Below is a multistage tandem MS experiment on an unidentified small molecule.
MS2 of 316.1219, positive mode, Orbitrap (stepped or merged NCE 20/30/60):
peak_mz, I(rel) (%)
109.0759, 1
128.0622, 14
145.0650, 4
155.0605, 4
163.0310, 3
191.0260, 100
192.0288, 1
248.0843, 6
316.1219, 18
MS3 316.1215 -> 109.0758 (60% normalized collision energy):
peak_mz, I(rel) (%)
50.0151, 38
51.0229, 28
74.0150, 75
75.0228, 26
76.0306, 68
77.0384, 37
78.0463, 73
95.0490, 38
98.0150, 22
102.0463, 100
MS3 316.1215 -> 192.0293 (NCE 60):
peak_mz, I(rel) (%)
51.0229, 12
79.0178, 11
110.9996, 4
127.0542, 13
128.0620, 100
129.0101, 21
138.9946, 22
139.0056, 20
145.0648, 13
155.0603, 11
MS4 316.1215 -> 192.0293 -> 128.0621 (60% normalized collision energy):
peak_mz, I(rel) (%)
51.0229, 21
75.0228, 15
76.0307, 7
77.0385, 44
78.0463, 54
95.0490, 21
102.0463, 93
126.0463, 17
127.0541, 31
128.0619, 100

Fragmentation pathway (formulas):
C17H19ClN3O+ -(C11H10ClNO)-> C6H9N2+
Adduct: [M+H]+
Formula: C17H18ClN3O
Class: Halobenzenes
Smiles: Clc1cccc(-c2ccc(CNCCCn3ccnc3)o2)c1
